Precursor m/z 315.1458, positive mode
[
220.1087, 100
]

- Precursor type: [M+H]+
- Neutral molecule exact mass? 314.1379
- Give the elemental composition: C16H18N4O3
- Major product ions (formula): 220.1087 C11H14N3O2+
- Sum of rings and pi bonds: 10
- SMILES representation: COC1CC(COc2cccnc2)N(C(=O)c2ccnnc2)C1
- MS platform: Bruker timsTOF Pro 2
- Energy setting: 20 eV
- CCS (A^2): 179.8
